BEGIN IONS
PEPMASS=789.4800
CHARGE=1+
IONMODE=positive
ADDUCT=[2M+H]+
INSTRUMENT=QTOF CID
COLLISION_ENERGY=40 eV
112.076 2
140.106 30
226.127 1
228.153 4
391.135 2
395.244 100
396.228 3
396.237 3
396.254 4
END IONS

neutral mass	394.2369
formula	C23H30N4O2
precursor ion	C46H61N8O4+
smiles	O=C(N1CCc2c(ncn2CCc2ccccc2)C1)C1(N2CCOCC2)CCC1
